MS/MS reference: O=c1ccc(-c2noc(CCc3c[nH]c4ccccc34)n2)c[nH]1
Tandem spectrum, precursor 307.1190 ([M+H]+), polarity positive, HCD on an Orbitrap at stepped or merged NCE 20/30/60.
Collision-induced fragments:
121.0393 212
130.0648 999 C9H8N+
132.0679 22
136.0504 153 C6H6N3O+
137.0343 62
170.0599 22
172.0756 26
177.0533 78 C8H7N3O2+
187.0864 76
307.1182 200 C17H15N4O2+
